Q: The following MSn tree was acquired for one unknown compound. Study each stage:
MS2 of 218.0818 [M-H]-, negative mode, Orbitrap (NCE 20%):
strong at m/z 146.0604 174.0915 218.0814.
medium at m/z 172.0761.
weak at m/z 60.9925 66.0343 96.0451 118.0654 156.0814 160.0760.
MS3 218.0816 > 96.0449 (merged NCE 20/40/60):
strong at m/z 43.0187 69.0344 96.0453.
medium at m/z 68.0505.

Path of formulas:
C12H12NO3- -(C7H6O2)-> C5H6NO-
1. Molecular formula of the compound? C12H13NO3
2. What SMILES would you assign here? c1ccc(C(=O)N2CCCC2C(=O)O)cc1
3. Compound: 1-benzoylpyrrolidine-2-carboxylic acid
